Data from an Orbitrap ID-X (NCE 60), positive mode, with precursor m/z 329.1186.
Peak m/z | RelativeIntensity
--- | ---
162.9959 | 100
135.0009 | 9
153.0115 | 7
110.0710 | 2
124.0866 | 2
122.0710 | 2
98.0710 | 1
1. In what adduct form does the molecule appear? [M+H]+
2. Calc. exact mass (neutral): 328.1106
3. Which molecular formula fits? C15H16N6OS
4. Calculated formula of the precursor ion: C15H17N6OS+
5. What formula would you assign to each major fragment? 162.9959 C7H3N2OS+; 135.0009 C6H3N2S+
6. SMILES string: Cn1ccnc1N1CCN(C(=O)c2ccc3nsnc3c2)CC1
